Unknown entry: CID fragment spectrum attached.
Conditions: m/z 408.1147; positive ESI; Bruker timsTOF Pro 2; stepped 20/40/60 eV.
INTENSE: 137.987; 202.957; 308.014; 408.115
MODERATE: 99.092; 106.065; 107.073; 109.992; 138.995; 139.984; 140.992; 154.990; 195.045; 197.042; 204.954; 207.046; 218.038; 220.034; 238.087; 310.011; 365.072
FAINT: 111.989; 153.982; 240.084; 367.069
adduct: [M+H]+
neutral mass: 407.1070
formula: C19H22ClN3O3S
groups: amide; tertiary amine; aniline nitrogen; sulfonamide; benzene ring; piperazine; aryl chloride
smiles: CN1CCN(C(=O)c2cc(S(=O)(=O)N(C)c3ccccc3)ccc2Cl)CC1
name: 4-chloro-N-methyl-3-(4-methylpiperazine-1-carbonyl)-N-phenylbenzene-1-sulfonamide
